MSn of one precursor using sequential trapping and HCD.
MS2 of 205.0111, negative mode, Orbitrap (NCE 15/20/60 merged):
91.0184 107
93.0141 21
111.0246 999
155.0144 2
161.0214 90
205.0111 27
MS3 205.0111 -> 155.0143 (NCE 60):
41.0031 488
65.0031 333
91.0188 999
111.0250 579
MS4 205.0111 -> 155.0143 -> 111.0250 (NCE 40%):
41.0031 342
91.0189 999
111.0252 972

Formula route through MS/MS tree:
C8H4F3O3- -(CF2)-> C7H4FO3- -(CO2)-> C6H4FO-
1. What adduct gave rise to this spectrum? [M-H]-
2. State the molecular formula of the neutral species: C8H5F3O3
3. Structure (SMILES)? c1c(F)ccc(C(=O)O)c1OC(F)F
4. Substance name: 2-(difluoromethoxy)-4-fluorobenzoic acid
